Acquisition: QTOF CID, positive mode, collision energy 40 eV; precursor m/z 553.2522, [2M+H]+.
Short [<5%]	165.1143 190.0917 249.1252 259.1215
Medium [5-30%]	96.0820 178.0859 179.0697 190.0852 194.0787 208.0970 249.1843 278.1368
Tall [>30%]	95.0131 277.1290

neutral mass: 276.1222
formula: C13H16N4O3
precursor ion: C26H33N8O6+
smiles: O=C(c1ccoc1)N1CCCC(O)(Cn2ccnn2)C1
name: 1-(furan-3-carbonyl)-3-[(1H-1,2,3-triazol-1-yl)methyl]piperidin-3-ol
